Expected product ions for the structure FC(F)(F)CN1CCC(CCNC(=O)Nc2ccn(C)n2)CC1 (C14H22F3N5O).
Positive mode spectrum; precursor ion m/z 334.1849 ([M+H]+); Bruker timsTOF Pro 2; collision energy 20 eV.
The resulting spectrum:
ProductMz	Relative	ion
124.0510	999	C5H6N3O+
211.1424	800	C9H18F3N2+
194.1158	586	C9H15F3N+
98.0715	317	C4H8N3+
334.1855	291	C14H23F3N5O+
237.1215	39	C10H16F3N2O+
Collision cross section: 173.0
